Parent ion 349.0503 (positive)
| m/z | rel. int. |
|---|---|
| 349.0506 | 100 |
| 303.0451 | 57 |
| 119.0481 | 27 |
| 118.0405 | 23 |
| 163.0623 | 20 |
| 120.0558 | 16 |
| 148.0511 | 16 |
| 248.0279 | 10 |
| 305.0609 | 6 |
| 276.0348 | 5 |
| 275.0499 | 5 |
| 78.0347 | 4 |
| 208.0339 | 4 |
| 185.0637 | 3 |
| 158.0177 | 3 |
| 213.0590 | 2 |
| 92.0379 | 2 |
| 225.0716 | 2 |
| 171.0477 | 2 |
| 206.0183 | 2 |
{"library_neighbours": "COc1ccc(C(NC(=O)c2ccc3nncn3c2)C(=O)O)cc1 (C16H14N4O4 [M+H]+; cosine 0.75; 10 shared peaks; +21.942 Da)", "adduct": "[M+H]+", "formula": "C15H10ClFN4O3", "smiles": "O=C(NC(C(=O)O)c1ccc(Cl)c(F)c1)c1ccc2nncn2c1", "name": "2-(4-chloro-3-fluorophenyl)-2-({[1,2,4]triazolo[4,3-a]pyridin-6-yl}formamido)acetic acid", "instrument": "Bruker timsTOF Pro 2", "collision_energy": "20/40/60 eV combined", "ccs": "187.8"}
